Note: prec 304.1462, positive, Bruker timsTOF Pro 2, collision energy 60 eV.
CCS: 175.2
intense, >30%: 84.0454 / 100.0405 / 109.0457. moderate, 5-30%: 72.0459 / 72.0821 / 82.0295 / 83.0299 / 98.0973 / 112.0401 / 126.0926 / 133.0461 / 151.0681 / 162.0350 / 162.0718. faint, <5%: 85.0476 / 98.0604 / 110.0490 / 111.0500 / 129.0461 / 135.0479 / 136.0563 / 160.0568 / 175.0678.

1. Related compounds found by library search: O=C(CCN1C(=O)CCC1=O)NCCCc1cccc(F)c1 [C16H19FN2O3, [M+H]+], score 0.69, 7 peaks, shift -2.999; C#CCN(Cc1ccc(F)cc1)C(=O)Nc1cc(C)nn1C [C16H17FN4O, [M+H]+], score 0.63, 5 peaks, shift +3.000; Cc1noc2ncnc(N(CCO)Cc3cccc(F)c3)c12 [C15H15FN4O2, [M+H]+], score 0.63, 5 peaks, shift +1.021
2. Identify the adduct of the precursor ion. [M+H]+
3. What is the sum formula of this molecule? C16H18FN3O2
4. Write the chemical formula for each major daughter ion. 162.0350 C9H5FNO+; 151.0681 C8H8FN2+; 126.0926 C7H12NO+; 109.0457 C7H6F+; 98.0973 C6H12N+; 84.0454 C4H6NO+; 72.0821 C4H10N+; 72.0459 C3H6NO+
5. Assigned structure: Cc1cc(-c2noc(CCC(=O)N3CC(C)C3)n2)ccc1F
